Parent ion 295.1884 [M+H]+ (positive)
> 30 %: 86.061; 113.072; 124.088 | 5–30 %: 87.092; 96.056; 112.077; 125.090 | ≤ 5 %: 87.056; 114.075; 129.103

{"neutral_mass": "294.1804", "candidate_formulas": "C18H27FS (-2.1 ppm), C13H22N6O2 (+2.4 ppm), C12H26N2O6 (+6.9 ppm), C21H23F (+9.3 ppm); 17 CHNOPSFCl formulas within 10 ppm", "formula": "C13H22N6O2", "precursor_ion": "C13H23N6O2+", "smiles": "CCn1nc(C)c(CNC(=O)N2CCNC(=O)CC2C)n1", "name": "N-[(2-ethyl-5-methyl-2H-1,2,3-triazol-4-yl)methyl]-7-methyl-5-oxo-1,4-diazepane-1-carboxamide", "instrument": "Bruker timsTOF Pro 2", "collision_energy": "40 eV", "ccs": "164.3"}
